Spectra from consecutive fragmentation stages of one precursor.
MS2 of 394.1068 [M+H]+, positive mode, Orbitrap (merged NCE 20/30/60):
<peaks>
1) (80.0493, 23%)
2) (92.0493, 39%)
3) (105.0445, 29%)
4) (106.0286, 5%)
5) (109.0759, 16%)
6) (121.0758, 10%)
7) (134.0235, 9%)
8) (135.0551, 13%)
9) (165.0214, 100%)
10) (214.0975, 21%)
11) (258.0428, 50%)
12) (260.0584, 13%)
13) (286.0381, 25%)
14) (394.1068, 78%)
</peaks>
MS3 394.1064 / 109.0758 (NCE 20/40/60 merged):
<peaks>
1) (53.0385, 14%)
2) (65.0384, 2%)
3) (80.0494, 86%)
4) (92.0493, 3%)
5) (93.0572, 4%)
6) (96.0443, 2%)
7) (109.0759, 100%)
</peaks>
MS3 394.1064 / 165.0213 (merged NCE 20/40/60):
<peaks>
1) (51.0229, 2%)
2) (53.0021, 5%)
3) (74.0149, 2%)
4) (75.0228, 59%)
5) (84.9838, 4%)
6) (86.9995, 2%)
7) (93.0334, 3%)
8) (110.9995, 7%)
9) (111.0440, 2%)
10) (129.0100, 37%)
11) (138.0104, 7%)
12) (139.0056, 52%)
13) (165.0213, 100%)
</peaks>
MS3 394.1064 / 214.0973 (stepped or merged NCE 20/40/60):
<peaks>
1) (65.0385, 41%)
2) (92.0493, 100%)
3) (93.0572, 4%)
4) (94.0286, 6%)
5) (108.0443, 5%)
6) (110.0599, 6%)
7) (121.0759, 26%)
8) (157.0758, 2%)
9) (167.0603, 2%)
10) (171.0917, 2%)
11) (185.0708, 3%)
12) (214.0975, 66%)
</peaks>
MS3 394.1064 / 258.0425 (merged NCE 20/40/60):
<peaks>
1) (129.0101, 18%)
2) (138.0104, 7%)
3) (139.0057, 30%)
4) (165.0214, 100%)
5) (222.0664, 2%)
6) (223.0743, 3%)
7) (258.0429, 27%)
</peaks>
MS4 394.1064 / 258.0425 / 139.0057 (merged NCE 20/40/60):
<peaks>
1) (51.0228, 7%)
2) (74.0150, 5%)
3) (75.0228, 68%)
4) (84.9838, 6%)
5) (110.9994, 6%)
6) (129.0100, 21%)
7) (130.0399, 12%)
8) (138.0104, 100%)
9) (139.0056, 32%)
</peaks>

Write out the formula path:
C20H17ClN5O2+, minus C14H8ClN3O2 gives C6H9N2+
C20H17ClN5O2+, minus C12H11N3O2 gives C8H6ClN2+
C20H17ClN5O2+, minus C8H5ClN2O gives C12H12N3O+
C20H17ClN5O2+, minus C7H8N2O gives C13H9ClN3O+
{"formula": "C20H16ClN5O2", "smiles": "O=C(NCc1cccnc1)c1cccn1Cc1noc(-c2ccc(Cl)cc2)n1", "name": "1-{[5-(4-CHLOROPHENYL)-1,2,4-OXADIAZOL-3-YL]METHYL}-N-[(PYRIDIN-3-YL)METHYL]-1H-PYRROLE-2-CARBOXAMIDE"}
